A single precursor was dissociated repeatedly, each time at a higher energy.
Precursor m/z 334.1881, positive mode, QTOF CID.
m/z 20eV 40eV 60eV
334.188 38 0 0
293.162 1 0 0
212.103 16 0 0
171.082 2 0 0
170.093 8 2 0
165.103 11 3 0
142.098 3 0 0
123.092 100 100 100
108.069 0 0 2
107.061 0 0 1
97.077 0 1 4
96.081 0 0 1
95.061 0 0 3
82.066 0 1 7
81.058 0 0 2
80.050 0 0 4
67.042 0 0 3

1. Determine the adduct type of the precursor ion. [M+H]+
2. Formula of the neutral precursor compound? C16H23N5O3
3. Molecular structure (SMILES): Cc1noc(COC2CN(C(=O)CC(C)c3c(C)n[nH]c3C)C2)n1
